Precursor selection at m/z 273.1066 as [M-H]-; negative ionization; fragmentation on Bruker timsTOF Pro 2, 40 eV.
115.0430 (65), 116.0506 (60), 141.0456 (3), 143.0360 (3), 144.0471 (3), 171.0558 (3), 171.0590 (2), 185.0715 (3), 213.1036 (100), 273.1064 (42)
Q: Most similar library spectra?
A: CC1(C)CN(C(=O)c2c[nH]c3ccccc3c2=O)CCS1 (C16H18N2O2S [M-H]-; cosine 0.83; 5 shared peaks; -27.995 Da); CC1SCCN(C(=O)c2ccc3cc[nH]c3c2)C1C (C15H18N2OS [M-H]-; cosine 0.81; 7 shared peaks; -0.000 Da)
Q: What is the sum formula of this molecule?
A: C15H18N2OS
Q: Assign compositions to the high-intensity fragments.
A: 213.1036 C13H13N2O-, 116.0506 C8H6N-, 115.0430 C8H5N-
Q: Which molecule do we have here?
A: 5-(2,2-dimethylthiomorpholine-4-carbonyl)-1H-indole
Q: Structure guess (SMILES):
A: CC1(C)CN(C(=O)c2ccc3[nH]ccc3c2)CCS1
